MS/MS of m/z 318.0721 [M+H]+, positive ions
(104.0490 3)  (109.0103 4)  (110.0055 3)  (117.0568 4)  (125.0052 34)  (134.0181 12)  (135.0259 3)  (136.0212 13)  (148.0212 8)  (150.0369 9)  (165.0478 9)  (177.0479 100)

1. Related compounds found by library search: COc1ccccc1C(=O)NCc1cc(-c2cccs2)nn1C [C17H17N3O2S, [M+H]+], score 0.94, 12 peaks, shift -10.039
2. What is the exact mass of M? 317.0657
3. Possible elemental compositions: C9H18Cl2FN5S (+1.3 ppm), C10H15F4N3S2 (+1.5 ppm), C10H15F3NO5P (+2.6 ppm), C15H15N3OS2 (-2.6 ppm), C17H10F3NO2 (-4.9 ppm); 33 CHNOPSFCl formulas within 5 ppm
4. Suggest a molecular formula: C15H15N3OS2
5. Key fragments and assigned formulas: 177.0479 C9H9N2S+; 165.0478 C8H9N2S+; 148.0212 C8H6NS+; 136.0212 C7H6NS+; 125.0052 C6H5OS+
6. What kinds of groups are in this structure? amide; thiophene; pyrazole
7. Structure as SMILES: Cc1csc(C(=O)NCc2cc(-c3cccs3)nn2C)c1
8. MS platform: Orbitrap ID-X
9. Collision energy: 60% (normalized)
